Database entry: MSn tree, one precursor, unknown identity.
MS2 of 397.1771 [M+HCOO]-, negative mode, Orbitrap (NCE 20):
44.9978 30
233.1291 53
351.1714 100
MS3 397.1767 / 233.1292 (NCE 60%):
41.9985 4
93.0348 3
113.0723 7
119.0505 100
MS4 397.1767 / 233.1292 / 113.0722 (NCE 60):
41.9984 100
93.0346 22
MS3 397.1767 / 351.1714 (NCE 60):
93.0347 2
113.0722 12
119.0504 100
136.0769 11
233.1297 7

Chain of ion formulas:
C22H25N2O5-, minus C9H8O3 gives C13H17N2O2-, minus C8H8O gives C5H9N2O-
C22H25N2O5-, minus CH2O2 gives C21H23N2O3-
What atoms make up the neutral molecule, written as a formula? C21H24N2O3. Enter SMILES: CC(NC(=O)C1CCCN1C(=O)Cc1ccccc1)c1cccc(O)c1.
